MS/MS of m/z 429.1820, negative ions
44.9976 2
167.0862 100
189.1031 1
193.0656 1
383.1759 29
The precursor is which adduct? [M+HCOO]-. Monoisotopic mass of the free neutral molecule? 384.1838. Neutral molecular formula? C25H24N2O2. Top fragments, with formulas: 383.1759 C25H23N2O2-, 167.0862 C13H11-. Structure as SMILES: CC(=O)N1CCCc2cc(NC(=O)Cc3ccc(-c4ccccc4)cc3)ccc21. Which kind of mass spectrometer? Orbitrap ID-X, MSn scans merged into one pseudo-MS2. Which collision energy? stepped or merged NCE 15/20/40/60.
